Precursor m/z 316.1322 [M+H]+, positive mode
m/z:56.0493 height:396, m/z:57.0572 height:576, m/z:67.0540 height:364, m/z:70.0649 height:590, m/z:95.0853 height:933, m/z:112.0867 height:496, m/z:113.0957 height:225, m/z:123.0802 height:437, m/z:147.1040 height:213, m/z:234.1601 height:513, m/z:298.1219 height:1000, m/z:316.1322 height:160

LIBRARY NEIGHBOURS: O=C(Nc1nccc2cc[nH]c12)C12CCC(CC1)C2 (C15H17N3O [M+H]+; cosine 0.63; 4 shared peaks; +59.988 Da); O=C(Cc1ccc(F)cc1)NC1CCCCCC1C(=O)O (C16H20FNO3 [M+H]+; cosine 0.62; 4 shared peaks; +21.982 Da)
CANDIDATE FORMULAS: C13H21N3O4S (-1.1 ppm), C14H14FN7O (+1.7 ppm), C11H15F2N7O2 (-1.9 ppm), C15H22ClNO4 (+3.8 ppm); 21 CHNOPSFCl formulas within 5 ppm
FORMULA: C13H21N3O4S
FRAGMENTS: 298.1219 C13H20N3O3S+; 95.0853 C7H11+; 67.0540 C5H7+; 57.0572 C3H7N+; 56.0493 C3H6N+
NEUTRAL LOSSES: H2O (water) to 298.1219
SMILES: CC1CCC(O)(c2nc(CS(=O)(=O)NC3CC3)no2)CC1
INSTRUMENT: Orbitrap ID-X, MSn scans merged into one pseudo-MS2
COLLISION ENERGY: NCE 15/20/40/60 merged
